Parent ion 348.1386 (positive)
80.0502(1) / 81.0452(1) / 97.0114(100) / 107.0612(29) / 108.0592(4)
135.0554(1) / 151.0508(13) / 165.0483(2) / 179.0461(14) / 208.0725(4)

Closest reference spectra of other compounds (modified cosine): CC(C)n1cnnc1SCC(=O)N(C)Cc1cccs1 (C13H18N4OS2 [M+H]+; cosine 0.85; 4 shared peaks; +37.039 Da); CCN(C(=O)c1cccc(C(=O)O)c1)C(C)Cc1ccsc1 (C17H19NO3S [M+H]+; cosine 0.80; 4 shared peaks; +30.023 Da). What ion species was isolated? [M+H]+. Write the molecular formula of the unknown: C17H21N3O3S. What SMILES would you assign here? C1(=O)CC(C(=O)O)C(c2cnn(C(C)(C)C)c2)N1Cc1ccsc1. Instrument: Bruker timsTOF Pro 2. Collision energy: 40 eV.
